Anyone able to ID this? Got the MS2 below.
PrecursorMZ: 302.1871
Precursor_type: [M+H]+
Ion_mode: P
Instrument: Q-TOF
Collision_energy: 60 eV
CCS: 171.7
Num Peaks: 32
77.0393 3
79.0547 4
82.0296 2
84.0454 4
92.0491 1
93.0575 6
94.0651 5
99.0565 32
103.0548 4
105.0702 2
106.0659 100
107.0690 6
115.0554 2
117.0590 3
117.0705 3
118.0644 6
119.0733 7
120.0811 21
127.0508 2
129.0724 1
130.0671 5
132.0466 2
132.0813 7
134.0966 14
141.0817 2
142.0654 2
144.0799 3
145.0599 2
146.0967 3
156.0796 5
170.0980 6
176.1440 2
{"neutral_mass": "301.1790", "fragments": "170.0980 C12H12N+, 132.0813 C9H10N+, 106.0659 C7H8N+, 99.0565 C4H7N2O+, 93.0575 C6H7N+", "formula": "C17H23N3O2", "groups": "amide; urea; benzene ring", "smiles": "c1ccc2c(c1)C(CC)(CC)CN2C(=O)C1(NC(N)=O)CC1"}
